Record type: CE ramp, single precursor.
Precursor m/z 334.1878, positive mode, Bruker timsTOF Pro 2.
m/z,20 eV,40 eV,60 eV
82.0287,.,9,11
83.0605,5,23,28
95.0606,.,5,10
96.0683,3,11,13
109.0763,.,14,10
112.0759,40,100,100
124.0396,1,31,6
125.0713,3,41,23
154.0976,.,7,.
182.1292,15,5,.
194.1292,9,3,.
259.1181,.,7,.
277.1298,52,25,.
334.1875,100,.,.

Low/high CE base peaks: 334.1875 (C16H24N5O3+) / 112.0759 (C6H10NO+).
Which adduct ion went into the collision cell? [M+H]+
Give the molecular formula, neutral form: C16H23N5O3
Give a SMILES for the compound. Cc1noc(C)c1C(=O)NCC1OCCN(C)C1c1cncn1C
